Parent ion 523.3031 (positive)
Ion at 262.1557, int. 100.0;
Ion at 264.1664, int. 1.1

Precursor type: [2M+H]+
Give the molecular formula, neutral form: C14H19N3O2
Instrument: Bruker timsTOF Pro 2
Collision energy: 20 eV
CCS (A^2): 223.2
